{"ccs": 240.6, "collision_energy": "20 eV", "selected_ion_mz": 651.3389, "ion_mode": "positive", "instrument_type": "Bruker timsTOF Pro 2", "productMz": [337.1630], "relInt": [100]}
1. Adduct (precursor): [2M+Na]+
2. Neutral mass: 314.1743
3. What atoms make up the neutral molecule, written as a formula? C17H22N4O2
4. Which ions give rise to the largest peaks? 337.1630 C17H22N4NaO2+
